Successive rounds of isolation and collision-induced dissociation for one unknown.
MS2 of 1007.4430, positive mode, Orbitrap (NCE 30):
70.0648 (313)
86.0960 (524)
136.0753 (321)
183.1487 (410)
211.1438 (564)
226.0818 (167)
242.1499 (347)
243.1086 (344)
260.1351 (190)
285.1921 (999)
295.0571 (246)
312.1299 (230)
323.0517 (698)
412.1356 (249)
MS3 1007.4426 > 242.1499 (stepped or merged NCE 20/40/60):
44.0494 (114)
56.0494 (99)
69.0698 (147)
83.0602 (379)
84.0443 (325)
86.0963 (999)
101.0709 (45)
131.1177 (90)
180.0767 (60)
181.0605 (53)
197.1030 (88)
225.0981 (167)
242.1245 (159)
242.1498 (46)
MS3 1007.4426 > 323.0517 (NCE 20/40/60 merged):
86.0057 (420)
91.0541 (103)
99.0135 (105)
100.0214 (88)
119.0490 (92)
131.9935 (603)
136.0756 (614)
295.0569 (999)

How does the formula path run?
C43H67N12O12S2+ -(C32H47N9O9S2)-> C11H20N3O3+
Q: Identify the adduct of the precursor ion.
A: [M+H]+
Q: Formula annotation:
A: C43H66N12O12S2
Q: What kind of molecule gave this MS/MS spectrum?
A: Amino acids, peptides, and analogues
Q: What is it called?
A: oxystin
Q: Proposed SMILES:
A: CCC(C)C1NC(=O)C(Cc2ccc(O)cc2)NC(=O)C(N)CSSCC(C(=O)N2CCCC2C(=O)NC(CC(C)C)C(=O)NCC(N)=O)NC(=O)C(CC(N)=O)NC(=O)C(CCC(N)=O)NC1=O
Q: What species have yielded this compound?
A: Oxystelma esculentum
